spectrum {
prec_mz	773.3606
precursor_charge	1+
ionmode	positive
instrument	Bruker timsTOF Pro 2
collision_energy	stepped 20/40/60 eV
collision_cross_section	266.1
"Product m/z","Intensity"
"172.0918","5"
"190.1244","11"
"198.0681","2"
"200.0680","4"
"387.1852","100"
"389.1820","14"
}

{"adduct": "[2M+H]+", "neutral_mass": "386.1776", "formula": "C20H26N4O2S", "fragments": "387.1852 C20H27N4O2S+, 172.0918 C7H14N3S+", "smiles": "CCC(CC)c1nnc(NC(=O)N2CCOC3(CCc4ccccc43)C2)s1"}
